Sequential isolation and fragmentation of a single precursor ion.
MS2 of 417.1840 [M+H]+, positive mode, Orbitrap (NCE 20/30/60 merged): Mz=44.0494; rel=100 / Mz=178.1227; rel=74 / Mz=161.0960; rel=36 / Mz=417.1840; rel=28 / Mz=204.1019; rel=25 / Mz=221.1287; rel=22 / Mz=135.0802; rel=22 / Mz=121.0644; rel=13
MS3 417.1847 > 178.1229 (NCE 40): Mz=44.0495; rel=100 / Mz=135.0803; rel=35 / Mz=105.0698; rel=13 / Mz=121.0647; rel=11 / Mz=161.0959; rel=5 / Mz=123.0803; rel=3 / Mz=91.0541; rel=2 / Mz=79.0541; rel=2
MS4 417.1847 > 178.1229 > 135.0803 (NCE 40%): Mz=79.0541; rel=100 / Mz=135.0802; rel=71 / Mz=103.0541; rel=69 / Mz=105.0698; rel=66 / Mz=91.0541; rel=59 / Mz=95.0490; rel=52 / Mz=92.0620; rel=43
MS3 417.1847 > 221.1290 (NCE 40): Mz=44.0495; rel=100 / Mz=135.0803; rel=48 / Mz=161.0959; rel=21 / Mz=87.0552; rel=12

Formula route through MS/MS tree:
C22H29N2O4S+ -(C11H13NO3S)-> C11H16NO+ -(C2H5N)-> C9H11O+
C22H29N2O4S+ -(C10H12O2S)-> C12H17N2O2+
Question: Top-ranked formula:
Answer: C22H28N2O4S
Question: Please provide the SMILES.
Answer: CCS(=O)(=O)c1ccc(C(C)NC(=O)N2CCCc3cc(OC)ccc3C2)cc1
